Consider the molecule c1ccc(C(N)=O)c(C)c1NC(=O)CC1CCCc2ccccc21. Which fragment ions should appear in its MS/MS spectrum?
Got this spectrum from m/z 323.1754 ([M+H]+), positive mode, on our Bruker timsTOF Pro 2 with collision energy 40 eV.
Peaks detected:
[131.0861, 100%]
[91.0547, 16%]
[108.0815, 6%]
[134.0603, 4%]
[129.0700, 4%]
[176.0711, 4%]
[116.0626, 3%]
[106.0655, 2%]
CCS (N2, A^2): 179.8
